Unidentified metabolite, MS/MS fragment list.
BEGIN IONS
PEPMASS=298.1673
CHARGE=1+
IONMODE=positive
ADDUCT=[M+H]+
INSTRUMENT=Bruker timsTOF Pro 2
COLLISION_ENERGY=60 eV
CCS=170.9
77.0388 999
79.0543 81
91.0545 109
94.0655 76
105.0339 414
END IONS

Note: [M+H]+ assumed; M = 298.1673 - 1.0073 = 297.1600 Da.
19 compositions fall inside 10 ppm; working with C16H19N5O (+3.6 ppm; RDBE 10).
The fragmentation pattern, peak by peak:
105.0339 C7H5O+, loss of C9H15N5; benzoyl
94.0655 C6H8N+, loss of C10H12N4O
79.0543 C6H7+, loss of C10H13N5O
77.0388 C6H5+, loss of C10H15N5O; phenyl
Parts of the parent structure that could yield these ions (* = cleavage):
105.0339 *C(=O)c1ccccc1
79.0543 *c1ccccc1
77.0388 *c1ccccc1
The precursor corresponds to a C16H19N5O species with structure C=CCn1nnc(C2(NC(=O)c3ccccc3)CCCC2)n1.
